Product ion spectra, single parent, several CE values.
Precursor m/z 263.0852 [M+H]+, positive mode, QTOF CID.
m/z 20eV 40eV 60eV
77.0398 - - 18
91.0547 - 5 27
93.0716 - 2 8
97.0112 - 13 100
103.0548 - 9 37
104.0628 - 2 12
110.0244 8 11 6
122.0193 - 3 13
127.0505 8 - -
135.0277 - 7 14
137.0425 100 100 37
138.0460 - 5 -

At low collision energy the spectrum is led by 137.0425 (C8H9S+); at high energy, 97.0112 (C5H5S+) takes over.
Anyone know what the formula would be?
C13H14N2O2S
Elucidated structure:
Cc1ocnc1C(=O)NC1CCCc2sccc21
